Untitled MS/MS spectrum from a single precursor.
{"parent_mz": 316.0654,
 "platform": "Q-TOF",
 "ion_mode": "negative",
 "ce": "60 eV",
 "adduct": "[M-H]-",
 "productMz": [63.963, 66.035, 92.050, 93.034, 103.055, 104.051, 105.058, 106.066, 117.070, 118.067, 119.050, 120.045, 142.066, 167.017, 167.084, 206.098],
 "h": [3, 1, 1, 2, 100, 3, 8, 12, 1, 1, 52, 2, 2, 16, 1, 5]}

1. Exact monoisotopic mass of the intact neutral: 317.0722
2. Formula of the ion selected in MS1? C16H14NO4S-
3. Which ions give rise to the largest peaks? 167.017 C8H7O2S-, 119.050 C8H7O-, 106.066 C7H8N-, 105.058 C7H7N-, 103.055 C8H7-
4. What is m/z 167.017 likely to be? C8H7O2S-
5. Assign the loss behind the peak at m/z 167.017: C8H7NO2
6. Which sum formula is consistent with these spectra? C16H15NO4S
7. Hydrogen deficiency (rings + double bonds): 10
8. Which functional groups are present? carboxylic acid; aniline nitrogen; sulfonamide; benzene ring
9. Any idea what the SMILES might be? c1(CC(=O)O)cccc(NS(=O)(=O)c2ccc(C=C)cc2)c1
